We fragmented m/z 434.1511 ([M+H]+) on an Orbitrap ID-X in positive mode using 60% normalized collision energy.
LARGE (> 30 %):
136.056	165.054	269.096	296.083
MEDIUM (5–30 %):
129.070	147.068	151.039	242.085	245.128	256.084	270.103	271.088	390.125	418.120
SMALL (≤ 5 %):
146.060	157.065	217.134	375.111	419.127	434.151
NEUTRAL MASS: 433.1438
FORMULA: C24H20FN3O4
GROUPS: amide, methoxy, benzene ring, pyrimidine, aryl fluoride
SMILES: COc1ccc(C(=O)Nc2ccc3nc(C)n(-c4ccc(F)cc4)c(=O)c3c2)c(OC)c1
